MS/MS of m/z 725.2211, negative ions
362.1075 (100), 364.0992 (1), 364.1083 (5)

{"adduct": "[2M-H]-", "neutral_mass": "363.1140", "formula": "C18H21NO5S", "instrument": "Bruker timsTOF Pro 2", "collision_energy": "20 eV", "ccs": "250.7"}
